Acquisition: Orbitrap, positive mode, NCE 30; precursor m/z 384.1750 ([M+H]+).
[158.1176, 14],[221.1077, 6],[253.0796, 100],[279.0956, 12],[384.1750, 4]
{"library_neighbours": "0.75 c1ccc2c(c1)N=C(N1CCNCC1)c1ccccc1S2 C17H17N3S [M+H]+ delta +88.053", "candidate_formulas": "C12H25F4N3O6 (-0.6 ppm), C19H30NO3PS (-1.8 ppm), C21H25N3O2S (+2.5 ppm), C13H29N5O4S2 (+4.2 ppm), C16H31FNO4PS (-4.8 ppm); 37 CHNOPSFCl formulas within 5 ppm", "formula": "C21H25N3O2S", "name": "quetiapine", "smiles": "OCCOCCN1CCN(C2=Nc3ccccc3Sc3ccccc32)CC1"}
